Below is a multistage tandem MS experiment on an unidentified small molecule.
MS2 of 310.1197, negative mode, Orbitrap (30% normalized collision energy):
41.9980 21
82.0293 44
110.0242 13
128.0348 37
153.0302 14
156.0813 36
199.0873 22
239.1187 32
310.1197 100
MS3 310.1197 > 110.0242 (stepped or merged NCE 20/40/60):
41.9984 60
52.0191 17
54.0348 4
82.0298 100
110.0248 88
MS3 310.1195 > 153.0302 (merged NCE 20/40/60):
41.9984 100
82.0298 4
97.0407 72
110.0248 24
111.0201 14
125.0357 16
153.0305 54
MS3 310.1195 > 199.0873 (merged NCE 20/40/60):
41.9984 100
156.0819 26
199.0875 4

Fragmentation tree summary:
C17H16N3O3- -(C12H12N2O)-> C5H4NO2-
C17H16N3O3- -(C11H11N)-> C6H5N2O3-
C17H16N3O3- -(C5H5NO2)-> C12H11N2O-
{"adduct": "[M-H]-", "formula": "C17H17N3O3", "smiles": "N(C(=O)c1cc(C)nc2ccc(C)cc12)C1CCC(=O)NC1=O"}
